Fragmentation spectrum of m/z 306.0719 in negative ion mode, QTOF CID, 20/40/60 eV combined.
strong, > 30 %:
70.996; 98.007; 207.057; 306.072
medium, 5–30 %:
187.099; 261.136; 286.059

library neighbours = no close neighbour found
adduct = [M-H]-
formula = C14H14FN3O2S
fragments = 98.007 C4H4NS-
smiles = Cc1ncsc1C(=O)NCCNC(=O)c1ccccc1F
name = 2-fluoro-N-{2-[(4-methyl-1,3-thiazol-5-yl)formamido]ethyl}benzamide
